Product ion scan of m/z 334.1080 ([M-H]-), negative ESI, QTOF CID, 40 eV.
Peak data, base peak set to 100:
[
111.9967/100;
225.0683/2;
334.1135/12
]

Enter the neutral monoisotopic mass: 335.1149. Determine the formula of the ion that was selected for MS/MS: C15H17ClN5O2-. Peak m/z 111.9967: C5H3ClN-. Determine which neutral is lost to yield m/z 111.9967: C10H14N4O2. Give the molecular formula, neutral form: C15H18ClN5O2. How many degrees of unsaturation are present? 9. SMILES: Cn1cnnc1C1CC(O)C(CNC(=O)c2cncc(Cl)c2)C1.
